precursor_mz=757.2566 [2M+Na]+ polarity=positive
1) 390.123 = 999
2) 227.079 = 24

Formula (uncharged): C20H18FN3O3. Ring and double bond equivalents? 13. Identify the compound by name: N-[1-(3-acetamidophenyl)ethyl]-5-(2-fluorophenyl)-1,2-oxazole-3-carboxamide. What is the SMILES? N(C(C)=O)c1cccc(C(C)NC(=O)c2cc(-c3ccccc3F)on2)c1. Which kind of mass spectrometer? Bruker timsTOF Pro 2. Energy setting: 20/40/60 eV combined. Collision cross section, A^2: 263.2.
